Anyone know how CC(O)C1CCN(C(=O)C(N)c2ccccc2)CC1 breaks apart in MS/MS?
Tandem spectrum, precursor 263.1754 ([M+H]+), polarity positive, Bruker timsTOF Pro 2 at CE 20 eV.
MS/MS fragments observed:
strong, >30% | 218.1542 [C14H20NO+]
medium, 5-30% | 106.0656 [C7H8N+], 128.1074 [C7H14NO+], 130.1230 [C7H16NO+], 246.1493 [C15H20NO2+], 263.1757 [C15H23N2O2+]
